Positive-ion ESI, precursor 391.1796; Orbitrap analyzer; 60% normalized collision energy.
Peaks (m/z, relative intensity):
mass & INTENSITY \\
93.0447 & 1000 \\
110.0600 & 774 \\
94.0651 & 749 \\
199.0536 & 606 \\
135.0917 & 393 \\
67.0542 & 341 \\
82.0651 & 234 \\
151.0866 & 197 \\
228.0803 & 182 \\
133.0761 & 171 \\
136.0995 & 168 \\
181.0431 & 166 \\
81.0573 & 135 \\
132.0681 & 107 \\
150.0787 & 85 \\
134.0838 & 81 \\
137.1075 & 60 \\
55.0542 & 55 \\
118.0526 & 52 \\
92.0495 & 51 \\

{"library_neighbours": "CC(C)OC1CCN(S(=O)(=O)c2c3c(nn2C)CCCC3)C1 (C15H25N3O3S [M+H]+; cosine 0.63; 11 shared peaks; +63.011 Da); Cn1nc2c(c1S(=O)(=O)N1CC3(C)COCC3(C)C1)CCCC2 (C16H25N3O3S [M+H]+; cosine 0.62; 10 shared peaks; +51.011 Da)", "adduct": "[M+H]+", "neutral_mass": "390.1726", "candidate_formulas": "C19H26N4O3S (-0.6 ppm), C16H24F2N4O5 (+2.2 ppm), C14H26F4N4O2S (+2.7 ppm), C14H30O12 (-3.6 ppm), C16H33ClF2N2S2 (-4.7 ppm); 53 CHNOPSFCl formulas within 5 ppm", "formula": "C19H26N4O3S", "fragments": "228.0803 C9H14N3O2S+; 199.0536 C8H11N2O2S+; 135.0917 C8H11N2+; 110.0600 C6H8NO+; 94.0651 C6H8N+; 93.0447 C5H5N2+; 82.0651 C5H8N+; 67.0542 C5H7+", "groups": "sulfonamide; pyridine; piperidine; pyrazole", "smiles": "Cc1cccnc1OC1CCN(S(=O)(=O)c2c3c(nn2C)CCCC3)CC1"}
